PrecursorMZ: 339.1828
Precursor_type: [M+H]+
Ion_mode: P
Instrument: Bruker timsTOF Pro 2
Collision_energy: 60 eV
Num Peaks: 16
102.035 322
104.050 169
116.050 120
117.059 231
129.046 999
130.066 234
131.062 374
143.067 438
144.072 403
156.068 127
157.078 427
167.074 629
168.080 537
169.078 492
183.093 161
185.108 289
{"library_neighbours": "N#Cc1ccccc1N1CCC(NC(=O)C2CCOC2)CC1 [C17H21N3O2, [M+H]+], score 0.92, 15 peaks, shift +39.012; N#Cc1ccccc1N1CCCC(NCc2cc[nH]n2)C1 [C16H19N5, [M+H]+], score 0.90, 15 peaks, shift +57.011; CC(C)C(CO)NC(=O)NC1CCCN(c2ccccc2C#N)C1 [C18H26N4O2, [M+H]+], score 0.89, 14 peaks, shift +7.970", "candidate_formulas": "C14H25F3N4S (+0.9 ppm), C11H24ClFN8O (+2.8 ppm), C19H22N4O2 (+3.7 ppm), C24H22N2 (-8.2 ppm); 36 CHNOPSFCl formulas within 10 ppm", "formula": "C19H22N4O2", "precursor_ion": "C19H23N4O2+", "fragments": "185.108 C12H13N2+; 169.078 C11H9N2+; 168.080 C12H10N+; 167.074 C12H9N+; 157.078 C10H9N2+; 131.062 C8H7N2+; 129.046 C8H5N2+; 102.035 C7H4N+", "rdbe": "11", "name": "N-[1-(2-cyanophenyl)piperidin-3-yl]-2-(3,5-dimethyl-1,2-oxazol-4-yl)acetamide", "smiles": "Cc1noc(C)c1CC(=O)NC1CCCN(c2ccccc2C#N)C1"}
